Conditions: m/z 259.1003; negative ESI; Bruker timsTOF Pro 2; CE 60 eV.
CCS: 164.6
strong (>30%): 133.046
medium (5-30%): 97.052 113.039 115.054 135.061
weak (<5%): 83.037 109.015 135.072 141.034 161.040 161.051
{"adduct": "[M-H]-", "formula": "C13H13FN4O", "groups": "amide; benzene ring; aryl fluoride", "smiles": "Cn1cnnc1NC(=O)C1CC1c1ccc(F)cc1"}
